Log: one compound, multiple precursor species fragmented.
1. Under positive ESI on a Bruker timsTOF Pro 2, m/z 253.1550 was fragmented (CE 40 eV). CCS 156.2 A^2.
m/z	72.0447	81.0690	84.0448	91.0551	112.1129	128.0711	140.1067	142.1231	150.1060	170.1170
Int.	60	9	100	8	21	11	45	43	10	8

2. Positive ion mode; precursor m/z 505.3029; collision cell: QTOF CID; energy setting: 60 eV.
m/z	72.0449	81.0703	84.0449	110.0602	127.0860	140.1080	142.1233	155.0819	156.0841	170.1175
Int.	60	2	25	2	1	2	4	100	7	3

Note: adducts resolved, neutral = 252.1477 from 253.1550 as [M+H]+, 252.1478 from 505.3029 as [2M+H]+.
Chemical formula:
C13H20N2O3
Annotate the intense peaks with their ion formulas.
from the [M+H]+ precursor, 142.1231 C8H16NO+; 140.1067 C8H14NO+; 112.1129 C7H14N+; 84.0448 C4H6NO+; 72.0447 C3H6NO+
Predicted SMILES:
CC1(C2CC2)COCCN1C(=O)C1CCC(=O)N1
